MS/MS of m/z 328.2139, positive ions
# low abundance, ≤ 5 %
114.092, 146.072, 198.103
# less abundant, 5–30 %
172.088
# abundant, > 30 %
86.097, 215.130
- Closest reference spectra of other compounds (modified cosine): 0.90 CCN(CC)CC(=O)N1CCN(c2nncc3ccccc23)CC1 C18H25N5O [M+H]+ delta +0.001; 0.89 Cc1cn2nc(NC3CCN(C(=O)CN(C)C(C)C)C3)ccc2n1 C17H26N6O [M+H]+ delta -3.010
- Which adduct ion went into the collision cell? [M+H]+
- Determine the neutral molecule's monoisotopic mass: 327.2059
- Which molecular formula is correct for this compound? C18H25N5O
- Which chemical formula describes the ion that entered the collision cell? C18H26N5O+
- Peak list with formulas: 215.130 C12H15N4+; 198.103 C12H12N3+; 172.088 C10H10N3+; 86.097 C5H12N+
- Can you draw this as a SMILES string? CC(C)N(C)CC(=O)N1CCN(c2nncc3ccccc23)CC1
- Instrument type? Bruker timsTOF Pro 2
- Collision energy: 40 eV
- CCS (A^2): 174.3
